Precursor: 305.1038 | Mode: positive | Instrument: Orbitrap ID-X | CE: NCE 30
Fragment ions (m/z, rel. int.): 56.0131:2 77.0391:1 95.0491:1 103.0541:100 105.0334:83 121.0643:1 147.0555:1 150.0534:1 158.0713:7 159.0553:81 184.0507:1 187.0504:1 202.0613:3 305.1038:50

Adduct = [M+H]+
Formula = C17H12N4O2
Smiles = O=c1c2ccccc2ncn1Cc1nnc(-c2ccccc2)o1
Name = 3-[(5-phenyl-1,3,4-oxadiazol-2-yl)methyl]quinazolin-4(3H)-one
